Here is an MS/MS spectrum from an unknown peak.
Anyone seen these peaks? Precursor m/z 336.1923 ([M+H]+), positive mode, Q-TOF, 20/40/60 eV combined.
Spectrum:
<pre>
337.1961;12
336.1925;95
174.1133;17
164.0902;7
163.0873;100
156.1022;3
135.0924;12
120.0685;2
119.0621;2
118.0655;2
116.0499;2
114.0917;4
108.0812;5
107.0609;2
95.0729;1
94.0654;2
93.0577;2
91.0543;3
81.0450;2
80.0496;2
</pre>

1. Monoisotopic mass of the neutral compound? 335.1845
2. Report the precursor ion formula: C17H26N3O4+
3. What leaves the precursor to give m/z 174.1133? C9H10N2O
4. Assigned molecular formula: C17H25N3O4
5. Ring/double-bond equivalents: 7
6. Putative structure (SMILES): COC(=O)C(O)C1CCN(C(=O)c2n[nH]c3c2CCCCC3)CC1
